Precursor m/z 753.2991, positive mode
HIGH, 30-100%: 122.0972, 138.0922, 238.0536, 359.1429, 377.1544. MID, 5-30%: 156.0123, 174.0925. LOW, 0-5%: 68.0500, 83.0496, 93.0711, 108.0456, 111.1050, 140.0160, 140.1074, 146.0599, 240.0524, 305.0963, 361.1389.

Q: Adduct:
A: [2M+H]+
Q: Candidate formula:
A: C19H24N2O4S
Q: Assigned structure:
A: O=C(Nc1ccc(S(=O)(=O)N2CC3CC4CC3C2C4O)cc1)C1CCC1
Q: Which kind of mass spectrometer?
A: Bruker timsTOF Pro 2
Q: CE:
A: 60 eV
Q: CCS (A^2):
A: 269.3
